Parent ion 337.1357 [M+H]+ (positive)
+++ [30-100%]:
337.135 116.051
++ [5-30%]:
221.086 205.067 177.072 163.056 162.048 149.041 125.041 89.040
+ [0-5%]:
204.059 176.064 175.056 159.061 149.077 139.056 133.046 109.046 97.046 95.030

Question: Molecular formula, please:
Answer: C20H17FN2O2
Question: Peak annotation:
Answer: 221.086 C12H12FNO2+; 205.067 C12H10FO2+; 177.072 C11H10FO+; 163.056 C10H8FO+; 162.048 C10H7FO+; 149.041 C9H6FO+; 125.041 C7H6FO+; 95.030 C6H4F+
Question: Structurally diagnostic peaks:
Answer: 109.046 = fluorobenzyl
Question: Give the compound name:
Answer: (2'S,4R)-N-[(4-cyanophenyl)methyl]-6-fluoro-2,3-dihydrospiro[1-benzopyran-4,1'-cyclopropane]-2'-carboxamide
Question: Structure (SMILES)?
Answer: N#Cc1ccc(CNC(=O)C2CC23CCOc2ccc(F)cc23)cc1
Question: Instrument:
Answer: Bruker timsTOF Pro 2
Question: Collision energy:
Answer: stepped 20/40/60 eV
Question: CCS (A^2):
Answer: 178.6
